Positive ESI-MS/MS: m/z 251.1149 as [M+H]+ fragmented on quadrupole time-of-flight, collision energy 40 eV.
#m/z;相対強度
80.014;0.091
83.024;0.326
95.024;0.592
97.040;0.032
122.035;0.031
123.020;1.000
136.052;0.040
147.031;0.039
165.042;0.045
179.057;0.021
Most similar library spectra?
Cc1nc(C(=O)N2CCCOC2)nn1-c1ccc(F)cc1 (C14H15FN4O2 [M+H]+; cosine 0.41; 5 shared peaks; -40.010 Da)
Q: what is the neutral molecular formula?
C11H14N4O3
Give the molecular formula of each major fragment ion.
165.042 C6H5N4O2+, 147.031 C6H3N4O+, 95.024 C4H3N2O+, 83.024 C3H3N2O+, 80.014 C4H2NO+
Structure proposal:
CCCn1nc(-c2nc(COC)no2)ccc1=O
